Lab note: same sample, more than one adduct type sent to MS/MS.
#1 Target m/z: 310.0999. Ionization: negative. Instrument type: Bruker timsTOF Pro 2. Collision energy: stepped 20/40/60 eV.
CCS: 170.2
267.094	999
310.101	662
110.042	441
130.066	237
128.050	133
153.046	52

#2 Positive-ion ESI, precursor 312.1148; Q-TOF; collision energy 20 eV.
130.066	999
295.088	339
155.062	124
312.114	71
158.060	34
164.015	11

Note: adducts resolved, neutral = 311.1072 from 310.0999 as [M-H]-; 311.1075 from 312.1148 as [M+H]+.
Formula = C17H14FN3O2
Fragments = from the [M-H]- precursor, 267.094 C16H12FN2O-; 153.046 C10H5N2-; 130.066 C9H8N-; 128.050 C9H6N-; 110.042 C6H5FN-
Smiles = NC(=O)c1cc(NC(=O)Cc2c[nH]c3ccccc23)ccc1F
Name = 2-fluoro-5-[2-(1H-indol-3-yl)acetamido]benzamide
